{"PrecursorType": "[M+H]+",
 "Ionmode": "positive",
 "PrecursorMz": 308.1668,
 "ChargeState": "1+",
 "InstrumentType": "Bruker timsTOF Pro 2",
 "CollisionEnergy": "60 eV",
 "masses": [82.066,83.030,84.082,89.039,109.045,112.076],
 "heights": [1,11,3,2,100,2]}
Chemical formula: C17H22FNO3
SMILES: CC(CCc1ccccc1F)C(=O)N1CCC(C(=O)O)CC1
